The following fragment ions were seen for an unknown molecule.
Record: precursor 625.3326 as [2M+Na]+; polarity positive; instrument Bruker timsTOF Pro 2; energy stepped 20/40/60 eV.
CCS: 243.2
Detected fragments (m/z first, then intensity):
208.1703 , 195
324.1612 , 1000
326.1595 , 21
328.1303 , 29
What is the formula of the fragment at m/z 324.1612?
C15H27NNaO3S+
So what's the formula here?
C15H27NO3S
Write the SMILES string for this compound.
CCS(=O)(=O)CC(C)N(C)C(=O)CC1CC2CCC1C2
